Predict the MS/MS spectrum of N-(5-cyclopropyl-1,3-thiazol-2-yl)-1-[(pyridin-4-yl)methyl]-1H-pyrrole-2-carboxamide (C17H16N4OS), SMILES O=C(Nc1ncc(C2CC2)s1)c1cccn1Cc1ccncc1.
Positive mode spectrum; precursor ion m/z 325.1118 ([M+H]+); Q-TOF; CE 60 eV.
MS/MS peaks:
Ion m/z,intensity,Annotation
92.050,999,C6H6N+
130.066,537,
155.061,178,C10H7N2+
156.069,529,C10H8N2+
157.076,360,C10H9N2+
168.069,131,C11H8N2+
184.064,658,C11H8N2O+
185.071,450,C11H9N2O+
